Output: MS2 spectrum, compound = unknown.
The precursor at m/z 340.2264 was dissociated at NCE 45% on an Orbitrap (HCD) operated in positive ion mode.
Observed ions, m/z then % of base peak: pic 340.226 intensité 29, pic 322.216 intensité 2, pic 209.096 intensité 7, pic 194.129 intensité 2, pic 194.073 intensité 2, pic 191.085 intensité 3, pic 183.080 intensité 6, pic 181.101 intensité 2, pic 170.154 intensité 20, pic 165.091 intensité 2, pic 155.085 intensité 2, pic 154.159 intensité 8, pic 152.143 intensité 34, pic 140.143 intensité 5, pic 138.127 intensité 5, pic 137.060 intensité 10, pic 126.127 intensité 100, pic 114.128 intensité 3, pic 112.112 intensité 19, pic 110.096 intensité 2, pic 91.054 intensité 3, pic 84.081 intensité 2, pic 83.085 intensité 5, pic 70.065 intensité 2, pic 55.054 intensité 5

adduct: [M+H]+
neutral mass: 339.2198
formula: C22H29NO2
groups: alcohol; tertiary amine; benzene ring; piperidine
smiles: CC1CC(C)CN(CC(O)COc2ccc(-c3ccccc3)cc2)C1
